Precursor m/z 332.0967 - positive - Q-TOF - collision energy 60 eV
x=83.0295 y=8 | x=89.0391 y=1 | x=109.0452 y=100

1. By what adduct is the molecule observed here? [M+H]+
2. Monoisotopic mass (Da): 331.0888
3. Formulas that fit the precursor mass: C13H16F2N3O3P (-0.9 ppm), C17H15ClFN3O (+2.0 ppm), C9H13F4N5O4 (-2.8 ppm), C9H16F3N5O3S (-9.6 ppm); 64 CHNOPSFCl formulas within 10 ppm
4. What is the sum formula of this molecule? C17H15ClFN3O
5. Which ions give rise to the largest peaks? 109.0452 C7H6F+
6. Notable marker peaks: 109.0452 = fluorobenzyl
7. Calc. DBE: 11
8. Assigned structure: CN(Cc1ccc(F)cc1)Cc1nnc(-c2ccc(Cl)cc2)o1
